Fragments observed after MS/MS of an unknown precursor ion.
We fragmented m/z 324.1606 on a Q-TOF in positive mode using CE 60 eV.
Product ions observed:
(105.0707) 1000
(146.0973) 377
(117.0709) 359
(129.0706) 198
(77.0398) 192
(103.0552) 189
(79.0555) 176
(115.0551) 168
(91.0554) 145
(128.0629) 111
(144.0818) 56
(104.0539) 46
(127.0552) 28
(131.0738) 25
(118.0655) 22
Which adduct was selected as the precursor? [M+H]+
Mass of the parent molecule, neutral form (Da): 323.1521
Precursor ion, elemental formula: C20H22NO3+
Major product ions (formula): 146.0973 C10H12N+, 117.0709 C9H9+, 105.0707 C8H9+
Deduce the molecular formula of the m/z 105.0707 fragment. C8H9+
How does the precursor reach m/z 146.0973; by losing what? C10H10O3
Motif-indicating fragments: 91.0554 = benzyl/tropylium; 77.0398 = phenyl
Proposed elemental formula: C20H21NO3
IHD? 11
Annotated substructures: carboxylic acid, amide, benzene ring, pyrrolidine
Putative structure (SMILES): Cc1cccc(CC(=O)N2CCC(C(=O)O)(c3ccccc3)C2)c1
